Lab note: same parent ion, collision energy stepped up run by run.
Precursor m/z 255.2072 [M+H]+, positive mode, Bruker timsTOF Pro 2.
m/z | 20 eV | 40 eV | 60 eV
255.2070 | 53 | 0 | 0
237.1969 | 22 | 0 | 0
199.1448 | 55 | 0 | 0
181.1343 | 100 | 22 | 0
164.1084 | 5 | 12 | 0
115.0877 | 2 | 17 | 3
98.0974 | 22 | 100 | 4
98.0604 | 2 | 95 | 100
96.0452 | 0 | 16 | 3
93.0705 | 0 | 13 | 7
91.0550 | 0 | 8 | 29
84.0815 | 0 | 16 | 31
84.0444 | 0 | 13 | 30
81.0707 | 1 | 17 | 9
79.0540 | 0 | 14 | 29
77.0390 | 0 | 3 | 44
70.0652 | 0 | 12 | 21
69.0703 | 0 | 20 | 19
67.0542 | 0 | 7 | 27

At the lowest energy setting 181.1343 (C10H17N2O+) is the base peak; at the highest, 98.0604 (C5H8NO+) is.
{"fragments": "237.1969 C14H25N2O+, 199.1448 C10H19N2O2+, 181.1343 C10H17N2O+, 164.1084 C10H14NO+, 115.0877 C5H11N2O+, 98.0974 C6H12N+, 98.0604 C5H8NO+, 96.0452 C5H6NO+", "formula": "C14H26N2O2", "smiles": "CC(C)(C)N1CC(CNCC2(O)CCC2)CC1=O"}
